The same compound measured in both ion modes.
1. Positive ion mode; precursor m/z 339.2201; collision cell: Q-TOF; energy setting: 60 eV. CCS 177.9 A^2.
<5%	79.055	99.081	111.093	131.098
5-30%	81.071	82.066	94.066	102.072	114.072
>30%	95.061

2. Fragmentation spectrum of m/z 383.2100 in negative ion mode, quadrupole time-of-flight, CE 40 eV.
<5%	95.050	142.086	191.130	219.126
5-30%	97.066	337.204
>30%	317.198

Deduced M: 338.2128 from 339.2201 as [M+H]+; 338.2118 from 383.2100 as [M+HCOO]-.
Composition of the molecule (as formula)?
C17H27FN4O2
Assign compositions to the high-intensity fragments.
from the [M+H]+ precursor, 114.072 C6H9FN+, 102.072 C5H9FN+, 99.081 C6H11O+, 82.066 C5H8N+, 81.071 C6H9+
SMILES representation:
Cn1ccnc1CN1CC(F)CC1CNC(=O)C1(O)CCCCC1
